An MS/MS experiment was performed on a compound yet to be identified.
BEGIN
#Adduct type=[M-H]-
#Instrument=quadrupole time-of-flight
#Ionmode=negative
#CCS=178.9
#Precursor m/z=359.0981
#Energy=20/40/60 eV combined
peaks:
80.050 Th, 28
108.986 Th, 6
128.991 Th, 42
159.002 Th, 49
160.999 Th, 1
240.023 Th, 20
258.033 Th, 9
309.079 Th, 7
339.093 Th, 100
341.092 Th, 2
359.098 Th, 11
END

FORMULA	C16H19ClF2N2O3
SMILES	O=C(NC1CCOC1c1ccc(Cl)c(F)c1)N1CCC(F)(CO)C1
NAME	rac-N-[(2R,3S)-2-(4-chloro-3-fluorophenyl)oxolan-3-yl]-3-fluoro-3-(hydroxymethyl)pyrrolidine-1-carboxamide
